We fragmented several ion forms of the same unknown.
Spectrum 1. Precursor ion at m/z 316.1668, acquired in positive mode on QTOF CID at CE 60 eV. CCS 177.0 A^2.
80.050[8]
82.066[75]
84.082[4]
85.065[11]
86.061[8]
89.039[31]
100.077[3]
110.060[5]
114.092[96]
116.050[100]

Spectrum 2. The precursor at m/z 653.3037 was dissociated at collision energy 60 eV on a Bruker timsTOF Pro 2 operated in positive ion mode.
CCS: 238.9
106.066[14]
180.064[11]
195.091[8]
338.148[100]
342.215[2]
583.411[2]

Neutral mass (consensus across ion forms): 315.1595 from 316.1668 as [M+H]+; 315.1572 from 653.3037 as [2M+Na]+
Formula	C17H21N3O3
Fragments	from the [M+H]+ precursor, 116.050 C8H6N+, 114.092 C6H12NO+, 89.039 C7H5+, 85.065 C5H9O+, 82.066 C5H8N+
Smiles	CNC(=O)C1(COC)CCCN1C(=O)Cc1ccc(C#N)cc1
